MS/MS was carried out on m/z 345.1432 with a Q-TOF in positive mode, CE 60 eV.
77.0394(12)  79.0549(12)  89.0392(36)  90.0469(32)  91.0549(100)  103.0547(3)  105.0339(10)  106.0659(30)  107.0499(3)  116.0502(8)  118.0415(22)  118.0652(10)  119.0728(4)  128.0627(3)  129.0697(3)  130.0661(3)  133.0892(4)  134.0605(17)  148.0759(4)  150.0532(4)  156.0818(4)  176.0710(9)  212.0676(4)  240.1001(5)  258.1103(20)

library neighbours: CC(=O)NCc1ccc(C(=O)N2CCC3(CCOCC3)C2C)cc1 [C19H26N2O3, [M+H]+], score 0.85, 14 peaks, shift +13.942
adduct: [M+H]+
formula: C16H19F3N2O3
fragments: 118.0415 C8H6O+, 90.0469 C7H6+, 89.0392 C4H6FO+
diagnostic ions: 105.0339 = benzoyl
groups: amide; alcohol; benzene ring; piperidine; trifluoromethyl
smiles: CC(=O)NCc1ccc(C(=O)N2CCCC(O)(C(F)(F)F)C2)cc1
